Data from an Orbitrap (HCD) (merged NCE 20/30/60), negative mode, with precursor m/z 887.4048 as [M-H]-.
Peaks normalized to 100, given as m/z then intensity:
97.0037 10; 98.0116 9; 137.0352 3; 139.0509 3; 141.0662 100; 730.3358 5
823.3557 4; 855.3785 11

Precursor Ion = C49H53F2N8O6-
Fragments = 855.3785 C48H49F2N8O5-
Formula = C49H54F2N8O6
Groups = amide; methoxy; carbamate; benzene ring; piperidine; pyrrolidine; imidazole
Smiles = c1(-c2ccc3c(c2)C(F)(F)c2cc(-c4ccc5nc(C6C7CCC(C7)N6C(=O)C(NC(=O)OC)C(C)C)[nH]c5c4)ccc2-3)cnc(C2CC3(CC3)CN2C(=O)C(NC(=O)OC)C(C)C)[nH]1
Name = Ledipasvir
